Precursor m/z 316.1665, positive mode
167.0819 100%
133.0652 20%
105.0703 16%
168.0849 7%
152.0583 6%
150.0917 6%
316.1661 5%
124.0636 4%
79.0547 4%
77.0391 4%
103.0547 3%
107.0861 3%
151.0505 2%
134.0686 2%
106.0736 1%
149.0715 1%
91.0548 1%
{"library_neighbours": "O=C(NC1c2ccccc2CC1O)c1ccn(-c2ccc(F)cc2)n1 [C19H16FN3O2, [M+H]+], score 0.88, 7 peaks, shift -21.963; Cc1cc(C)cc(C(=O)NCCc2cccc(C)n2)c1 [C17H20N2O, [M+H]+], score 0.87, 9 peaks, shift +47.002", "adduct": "[M+H]+", "neutral_mass": "315.1583", "formula": "C17H21N3O3", "precursor_ion": "C17H22N3O3+", "fragments": "167.0819 C8H11N2O2+, 152.0583 C7H8N2O2+, 150.0917 C9H12NO+, 133.0652 C9H9O+, 124.0636 C6H8N2O+, 105.0703 C8H9+, 103.0547 C8H7+, 77.0391 C6H5+", "smiles": "COc1cnc(C(C)(C)NC(=O)c2cc(C)cc(C)c2)[nH]c1=O", "instrument": "Bruker timsTOF Pro 2", "collision_energy": "stepped 20/40/60 eV", "ccs": "183.3"}
